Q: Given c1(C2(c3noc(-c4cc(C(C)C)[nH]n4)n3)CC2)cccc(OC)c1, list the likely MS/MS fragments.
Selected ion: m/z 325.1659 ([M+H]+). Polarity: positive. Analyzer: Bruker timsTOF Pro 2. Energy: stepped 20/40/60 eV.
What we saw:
91.0545 5 C7H7+
94.0529 6 C5H6N2+
115.0546 3 C9H7+
122.0481 10
137.0716 100
147.0778 3
174.0794 4 C10H10N2O+
189.1030 23 C11H13N2O+
190.0954 6
325.1660 10 C18H21N4O2+
